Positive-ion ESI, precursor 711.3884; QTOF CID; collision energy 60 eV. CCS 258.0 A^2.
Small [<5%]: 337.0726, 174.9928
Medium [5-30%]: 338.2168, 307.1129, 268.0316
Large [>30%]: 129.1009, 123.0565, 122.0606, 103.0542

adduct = [2M+H]+
formula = C20H25N3O3
fragments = 123.0565 C6H7N2O+; 122.0606 C7H8NO+
groups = amide, piperazine, pyrrolidine, furan
smiles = Cc1oc(C)c(C(=O)N2CC3CC2CN3C(=O)c2cc(C)n(C)c2)c1C
